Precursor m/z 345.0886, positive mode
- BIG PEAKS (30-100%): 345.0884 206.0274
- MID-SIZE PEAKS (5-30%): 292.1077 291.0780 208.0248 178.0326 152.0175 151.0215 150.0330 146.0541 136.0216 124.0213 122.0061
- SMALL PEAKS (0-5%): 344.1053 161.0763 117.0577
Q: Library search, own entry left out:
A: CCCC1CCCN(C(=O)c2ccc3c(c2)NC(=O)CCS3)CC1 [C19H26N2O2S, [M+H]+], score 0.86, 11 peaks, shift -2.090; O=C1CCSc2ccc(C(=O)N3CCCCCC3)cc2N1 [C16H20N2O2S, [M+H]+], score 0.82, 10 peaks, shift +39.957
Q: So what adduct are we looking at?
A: [M+H]+
Q: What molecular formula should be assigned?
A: C15H15F3N2O2S
Q: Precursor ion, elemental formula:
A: C15H16F3N2O2S+
Q: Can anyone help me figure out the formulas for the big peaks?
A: 291.0780 C12H14F3N2OS+, 206.0274 C10H8NO2S+, 178.0326 C9H8NOS+, 151.0215 C8H7OS+, 136.0216 C7H6NS+, 124.0213 C6H6NS+, 122.0061 C6H4NS+, 117.0577 C8H7N+
Q: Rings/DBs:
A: 8
Q: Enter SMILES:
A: C=CCN(CC(F)(F)F)C(=O)c1ccc2c(c1)NC(=O)CCS2
Q: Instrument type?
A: Bruker timsTOF Pro 2
Q: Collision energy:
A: stepped 20/40/60 eV
Q: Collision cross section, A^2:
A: 177.0
